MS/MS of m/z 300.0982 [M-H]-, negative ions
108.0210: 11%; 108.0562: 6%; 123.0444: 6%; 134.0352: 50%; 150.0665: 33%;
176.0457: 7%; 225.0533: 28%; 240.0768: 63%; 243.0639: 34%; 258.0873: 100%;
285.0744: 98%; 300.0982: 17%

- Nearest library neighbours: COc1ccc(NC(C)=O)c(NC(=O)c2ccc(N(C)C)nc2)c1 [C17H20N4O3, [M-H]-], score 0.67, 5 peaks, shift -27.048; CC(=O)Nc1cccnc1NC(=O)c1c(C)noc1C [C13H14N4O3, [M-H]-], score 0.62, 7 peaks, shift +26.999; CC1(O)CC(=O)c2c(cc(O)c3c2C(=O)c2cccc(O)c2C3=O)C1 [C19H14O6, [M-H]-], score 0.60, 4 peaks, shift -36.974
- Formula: C15H15N3O4
- Which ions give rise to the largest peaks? 285.0744 C14H11N3O4-, 258.0873 C13H12N3O3-, 240.0768 C13H10N3O2-
- Enter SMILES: COc1ccc(Oc2ncccc2NC(C)=O)c(C(N)=O)c1
- Instrument: Orbitrap ID-X
- CE: NCE 30
